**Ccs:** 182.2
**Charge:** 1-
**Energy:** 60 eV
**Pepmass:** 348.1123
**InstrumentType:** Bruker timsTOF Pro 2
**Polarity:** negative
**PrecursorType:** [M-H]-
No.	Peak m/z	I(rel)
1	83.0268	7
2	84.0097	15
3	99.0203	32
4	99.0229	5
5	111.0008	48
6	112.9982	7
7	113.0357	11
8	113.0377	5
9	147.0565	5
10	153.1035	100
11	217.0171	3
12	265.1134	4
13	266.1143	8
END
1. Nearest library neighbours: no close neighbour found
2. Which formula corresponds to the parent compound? C17H20ClN3O3
3. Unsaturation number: 9
4. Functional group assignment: amide; imide; urea; benzene ring; aryl chloride
5. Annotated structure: O=C(CN1C(=O)CNC1=O)NC1(c2ccc(Cl)cc2)CCCCC1
